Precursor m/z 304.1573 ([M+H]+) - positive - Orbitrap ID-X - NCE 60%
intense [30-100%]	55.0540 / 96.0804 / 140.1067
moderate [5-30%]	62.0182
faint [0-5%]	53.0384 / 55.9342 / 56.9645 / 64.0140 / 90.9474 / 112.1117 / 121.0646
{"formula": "C14H25NO4S", "smiles": "O=C(O)CCC1CCCN(S(=O)(=O)CCC2CCC2)C1"}
